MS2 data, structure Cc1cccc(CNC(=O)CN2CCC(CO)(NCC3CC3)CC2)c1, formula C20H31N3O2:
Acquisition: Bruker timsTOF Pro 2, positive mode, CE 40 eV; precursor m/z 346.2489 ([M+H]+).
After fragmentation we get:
strong (>30%): 105.0702 [C8H9+] 126.0919 [C7H12NO+]
medium (5-30%): 83.0492 [C5H7O+] 96.0812 [C6H10N+] 97.0651 [C6H9O+] 108.0810 [C7H10N+] 191.1185 [C11H15N2O+]
weak (<5%): 79.0545 [C6H7+] 98.0968 [C6H12N+] 134.0972 [C9H12N+] 136.1126 [C9H14N+] 146.0965 [C10H12N+] 154.0869 [C8H12NO2+] 257.1649 [C16H21N2O+] 275.1758 [C16H23N2O2+]
Collision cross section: 190.0
